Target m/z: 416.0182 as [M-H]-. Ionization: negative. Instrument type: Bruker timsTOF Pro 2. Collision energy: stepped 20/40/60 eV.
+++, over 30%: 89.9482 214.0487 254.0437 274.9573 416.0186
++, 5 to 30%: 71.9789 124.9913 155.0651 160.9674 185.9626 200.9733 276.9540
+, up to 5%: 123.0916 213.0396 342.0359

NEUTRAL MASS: 417.0252
FORMULA: C15H17Cl2N5OS2
FRAGMENTS: 254.0437 C10H12N3OS2-; 214.0487 C8H12N3S2-; 160.9674 C5H3Cl2N2-; 124.9913 C5H2ClN2-
GROUPS: amide; thioether; pyridine; aryl chloride
SMILES: C1CCCCC1Nc1nnc(SCC(=O)Nc2ncc(Cl)cc2Cl)s1
